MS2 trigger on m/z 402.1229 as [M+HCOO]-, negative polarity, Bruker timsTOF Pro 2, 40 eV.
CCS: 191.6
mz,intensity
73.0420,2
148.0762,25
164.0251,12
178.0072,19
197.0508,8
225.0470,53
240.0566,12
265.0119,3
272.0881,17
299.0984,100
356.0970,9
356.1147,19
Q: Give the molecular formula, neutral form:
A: C19H20ClN3O2
Q: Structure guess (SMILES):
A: NCC(=O)NCC(=O)N1Cc2cc(Cl)ccc2CC1c1ccccc1
